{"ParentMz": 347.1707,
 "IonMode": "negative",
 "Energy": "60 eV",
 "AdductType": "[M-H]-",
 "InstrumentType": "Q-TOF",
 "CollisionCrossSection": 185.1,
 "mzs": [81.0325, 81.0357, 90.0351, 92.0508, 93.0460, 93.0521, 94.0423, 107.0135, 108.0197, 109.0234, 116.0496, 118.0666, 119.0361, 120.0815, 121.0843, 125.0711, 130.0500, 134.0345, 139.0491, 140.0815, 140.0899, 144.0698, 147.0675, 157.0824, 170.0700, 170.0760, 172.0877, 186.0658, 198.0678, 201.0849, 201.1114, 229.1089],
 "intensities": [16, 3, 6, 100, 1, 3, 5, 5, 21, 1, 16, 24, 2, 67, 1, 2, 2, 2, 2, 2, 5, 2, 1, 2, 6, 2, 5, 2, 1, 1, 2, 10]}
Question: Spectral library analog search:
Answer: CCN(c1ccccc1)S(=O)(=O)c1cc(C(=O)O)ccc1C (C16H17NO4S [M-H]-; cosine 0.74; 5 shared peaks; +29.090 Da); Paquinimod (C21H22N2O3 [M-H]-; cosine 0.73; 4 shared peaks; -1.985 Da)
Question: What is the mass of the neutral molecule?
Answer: 348.1773
Question: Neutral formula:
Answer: C15H23F3N4O2
Question: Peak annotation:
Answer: 120.0815 C8H10N-; 118.0666 C8H8N-; 108.0197 C4H2N3O-; 92.0508 C6H6N-
Question: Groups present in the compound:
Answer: methoxy, urea, pyrazole, trifluoromethyl
Question: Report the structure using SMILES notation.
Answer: COCCn1cc(NC(=O)N(C)C2CCCCC2C(F)(F)F)cn1
